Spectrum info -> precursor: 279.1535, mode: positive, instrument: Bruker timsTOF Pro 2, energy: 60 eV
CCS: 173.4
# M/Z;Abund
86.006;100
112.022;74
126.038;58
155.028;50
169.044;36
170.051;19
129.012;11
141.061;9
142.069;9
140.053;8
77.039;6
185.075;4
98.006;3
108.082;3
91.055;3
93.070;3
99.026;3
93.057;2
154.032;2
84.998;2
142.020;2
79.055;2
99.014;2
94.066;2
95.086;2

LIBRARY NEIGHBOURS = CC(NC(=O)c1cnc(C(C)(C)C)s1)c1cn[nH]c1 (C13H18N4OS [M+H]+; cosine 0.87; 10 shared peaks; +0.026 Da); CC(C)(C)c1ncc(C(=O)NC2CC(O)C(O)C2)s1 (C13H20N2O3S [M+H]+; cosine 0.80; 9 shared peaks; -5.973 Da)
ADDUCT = [M+H]+
FORMULA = C15H22N2OS
FRAGMENTS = 169.044 C7H9N2OS+; 126.038 C6H8NS+; 86.006 C3H4NS+
SMILES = CC(C)(C)c1ncc(C(=O)NC(C2CC2)C2CC2)s1
